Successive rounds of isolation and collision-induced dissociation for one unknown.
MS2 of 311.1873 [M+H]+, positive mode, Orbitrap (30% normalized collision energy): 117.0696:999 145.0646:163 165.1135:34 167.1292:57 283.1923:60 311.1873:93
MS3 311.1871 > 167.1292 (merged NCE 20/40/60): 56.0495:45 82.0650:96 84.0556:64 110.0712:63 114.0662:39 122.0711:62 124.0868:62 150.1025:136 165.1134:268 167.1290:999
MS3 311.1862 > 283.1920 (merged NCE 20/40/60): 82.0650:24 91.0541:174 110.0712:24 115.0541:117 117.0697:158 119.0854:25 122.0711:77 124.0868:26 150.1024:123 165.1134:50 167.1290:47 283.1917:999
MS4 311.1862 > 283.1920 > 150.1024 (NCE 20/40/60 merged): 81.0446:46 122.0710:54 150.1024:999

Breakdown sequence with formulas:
C18H23N4O+ -(C10H8O)-> C8H15N4+
C18H23N4O+ -(CO)-> C17H23N4+ -(C9H11N)-> C8H12N3+
Elemental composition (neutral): C18H22N4O
SMILES: Cc1nc(C2CCN(C(=O)C3(c4ccccc4)CC3)CC2)n[nH]1
